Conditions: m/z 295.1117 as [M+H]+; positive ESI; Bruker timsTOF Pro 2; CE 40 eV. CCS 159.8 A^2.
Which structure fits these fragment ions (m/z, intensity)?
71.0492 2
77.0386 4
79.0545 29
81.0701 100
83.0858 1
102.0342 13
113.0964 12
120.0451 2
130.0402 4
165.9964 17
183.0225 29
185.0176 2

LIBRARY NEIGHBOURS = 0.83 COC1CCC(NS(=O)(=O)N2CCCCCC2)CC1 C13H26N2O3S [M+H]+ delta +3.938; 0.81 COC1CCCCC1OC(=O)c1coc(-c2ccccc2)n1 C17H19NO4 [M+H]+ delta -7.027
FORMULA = C14H18N2O3S
FRAGMENTS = 183.0225 C7H7N2O2S+; 81.0701 C6H9+; 79.0545 C6H7+
SMILES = O(C)C1CCCCC1NS(=O)(=O)c1ccccc1C#N
